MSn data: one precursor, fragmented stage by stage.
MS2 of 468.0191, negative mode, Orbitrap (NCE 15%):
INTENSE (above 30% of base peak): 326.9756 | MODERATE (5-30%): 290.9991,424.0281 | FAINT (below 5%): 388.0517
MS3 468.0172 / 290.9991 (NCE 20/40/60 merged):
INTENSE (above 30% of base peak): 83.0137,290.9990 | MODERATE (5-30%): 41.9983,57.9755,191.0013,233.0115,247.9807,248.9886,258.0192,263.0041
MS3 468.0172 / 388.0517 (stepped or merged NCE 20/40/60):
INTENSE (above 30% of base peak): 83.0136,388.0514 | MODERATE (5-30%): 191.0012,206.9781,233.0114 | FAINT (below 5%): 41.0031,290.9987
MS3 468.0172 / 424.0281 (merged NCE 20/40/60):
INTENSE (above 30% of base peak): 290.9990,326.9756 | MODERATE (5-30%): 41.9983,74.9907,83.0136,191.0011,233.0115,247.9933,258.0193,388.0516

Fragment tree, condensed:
C19H16Cl2N3O5S-, minus CHClO2 gives C18H15ClN3O3S-
C19H16Cl2N3O5S-, minus CO2 gives C18H16Cl2N3O3S-
Q: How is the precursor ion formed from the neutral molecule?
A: [M-H]-
Q: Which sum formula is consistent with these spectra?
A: C19H17Cl2N3O5S
Q: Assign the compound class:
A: Amino acids, peptides, and analogues
Q: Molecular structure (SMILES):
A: Cc1onc(-c2c(Cl)cccc2Cl)c1C(=O)NC1C(=O)N2C1SC(C)(C)C2C(=O)O
Q: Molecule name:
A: dicloxacillin
